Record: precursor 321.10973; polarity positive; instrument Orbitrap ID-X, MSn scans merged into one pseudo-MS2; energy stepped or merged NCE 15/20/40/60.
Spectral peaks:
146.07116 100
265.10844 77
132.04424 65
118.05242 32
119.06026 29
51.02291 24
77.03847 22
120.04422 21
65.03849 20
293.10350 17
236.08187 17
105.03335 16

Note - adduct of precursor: [M+H]+. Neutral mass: 320.1022. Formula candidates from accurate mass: C16H12N6O2 (+0.9 ppm), C13H21FN2O2S2 (-1.2 ppm), C9H22Cl2N4O4 (+2.0 ppm), C11H15F3N6S (-2.0 ppm), C10H19F3N2O4S (+2.2 ppm); 38 CHNOPSFCl formulas within 5 ppm. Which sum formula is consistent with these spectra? C16H12N6O2. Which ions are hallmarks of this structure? 77.03847 = phenyl. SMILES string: O=C(Cn1nnc2ccccc2c1=O)Nc1nc2ccccc2[nH]1. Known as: N-(1H-benzimidazol-2-yl)-2-(4-oxo-1,2,3-benzotriazin-3(4H)-yl)acetamide.
